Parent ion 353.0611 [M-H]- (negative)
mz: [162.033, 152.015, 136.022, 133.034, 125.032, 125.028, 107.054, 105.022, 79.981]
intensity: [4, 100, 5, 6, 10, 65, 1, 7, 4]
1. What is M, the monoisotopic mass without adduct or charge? 354.0686
2. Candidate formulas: C15H15FN2O5S (-0.5 ppm), C10H16ClF5N4S (-5.8 ppm), C11H16F6N2S2 (+7.0 ppm), C8H15F4N4O5P (-9.2 ppm); 139 CHNOPSFCl formulas within 10 ppm
3. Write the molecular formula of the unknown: C15H15FN2O5S
4. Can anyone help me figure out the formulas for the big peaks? 152.015 C7H3FNO2-, 105.022 C6H3NO-, 79.981 H2NO2S-
5. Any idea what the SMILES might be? NS(=O)(=O)c1cc(C(=O)Nc2ccc(F)cc2OCC2CC2)co1
6. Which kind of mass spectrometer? Bruker timsTOF Pro 2
7. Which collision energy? 60 eV
8. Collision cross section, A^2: 186.8
